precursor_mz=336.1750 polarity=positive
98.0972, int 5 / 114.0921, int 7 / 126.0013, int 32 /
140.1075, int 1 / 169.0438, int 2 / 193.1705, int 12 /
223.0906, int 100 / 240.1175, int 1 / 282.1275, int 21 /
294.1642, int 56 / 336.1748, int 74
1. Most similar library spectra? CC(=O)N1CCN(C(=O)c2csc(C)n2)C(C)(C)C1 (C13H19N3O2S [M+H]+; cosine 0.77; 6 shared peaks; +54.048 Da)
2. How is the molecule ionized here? [M+H]+
3. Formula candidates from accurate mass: C17H25N3O2S (+2.9 ppm), C14H24ClF2N5 (-3.3 ppm), C9H21F4N7O2 (-4.7 ppm); 35 CHNOPSFCl formulas within 10 ppm
4. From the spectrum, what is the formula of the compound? C17H25N3O2S
5. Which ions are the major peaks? 294.1642 C15H24N3OS+; 282.1275 C13H20N3O2S+; 223.0906 C11H15N2OS+; 193.1705 C12H21N2+; 126.0013 C5H4NOS+; 114.0921 C6H12NO+; 98.0972 C6H12N+
6. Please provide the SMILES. CC(=O)N(C1CCC1)C1CCCN(C(=O)c2csnc2C)CC1
7. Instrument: Bruker timsTOF Pro 2
8. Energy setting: 20 eV
9. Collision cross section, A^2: 178.6
